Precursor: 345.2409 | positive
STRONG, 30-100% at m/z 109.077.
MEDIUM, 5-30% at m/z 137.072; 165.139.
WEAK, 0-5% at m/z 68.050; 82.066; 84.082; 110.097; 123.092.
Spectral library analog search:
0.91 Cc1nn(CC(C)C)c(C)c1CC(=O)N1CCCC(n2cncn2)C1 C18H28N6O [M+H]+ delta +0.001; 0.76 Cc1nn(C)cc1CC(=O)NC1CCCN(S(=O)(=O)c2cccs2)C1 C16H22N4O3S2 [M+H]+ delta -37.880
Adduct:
[M+H]+
Molecule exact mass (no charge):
344.2325
Suggest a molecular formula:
C18H28N6O
Anyone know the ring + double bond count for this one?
8
Substructures:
amide, pyrrolidine, pyrazole
Structure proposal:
n1(CC2CCCN2C(=O)Cc2c(C)nn(CC(C)C)c2C)ccnn1
MS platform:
Bruker timsTOF Pro 2
Collision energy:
60 eV
Collision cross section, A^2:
178.0
